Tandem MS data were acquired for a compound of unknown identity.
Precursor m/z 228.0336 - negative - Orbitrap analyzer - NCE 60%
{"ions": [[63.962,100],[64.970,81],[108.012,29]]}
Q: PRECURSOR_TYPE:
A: [M-H]-
Q: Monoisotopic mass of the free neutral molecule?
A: 229.0409
Q: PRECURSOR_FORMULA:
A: C9H10NO4S-
Q: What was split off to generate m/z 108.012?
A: C7H4O2
Q: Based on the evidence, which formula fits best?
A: C9H11NO4S
Q: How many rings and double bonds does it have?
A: 5
Q: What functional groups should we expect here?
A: carboxylic acid, sulfonamide, benzene ring
Q: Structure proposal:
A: CN(C)S(=O)(=O)c1cccc(C(=O)O)c1
